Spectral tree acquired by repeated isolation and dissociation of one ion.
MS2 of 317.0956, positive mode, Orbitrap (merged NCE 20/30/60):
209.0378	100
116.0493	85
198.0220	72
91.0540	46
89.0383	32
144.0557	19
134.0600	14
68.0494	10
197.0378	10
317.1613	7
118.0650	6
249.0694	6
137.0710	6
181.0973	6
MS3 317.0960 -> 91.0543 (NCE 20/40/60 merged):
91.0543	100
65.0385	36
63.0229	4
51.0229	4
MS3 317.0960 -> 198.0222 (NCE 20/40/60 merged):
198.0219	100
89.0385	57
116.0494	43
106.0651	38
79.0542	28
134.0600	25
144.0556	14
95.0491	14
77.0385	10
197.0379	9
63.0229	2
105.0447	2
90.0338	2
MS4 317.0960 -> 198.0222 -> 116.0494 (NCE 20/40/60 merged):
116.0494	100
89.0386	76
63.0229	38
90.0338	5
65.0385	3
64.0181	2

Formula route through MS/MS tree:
C16H17N2O3S+ -(C9H10N2O3S)-> C7H7+
C16H17N2O3S+ -(C8H9N)-> C8H8NO3S+ -(H2O3S)-> C8H6N+
adduct: [M+H]+
formula: C16H16N2O3S
smiles: Cc1cccc(S(=O)(=O)N2CC3C4C=CC(O4)C3C2)c1C#N
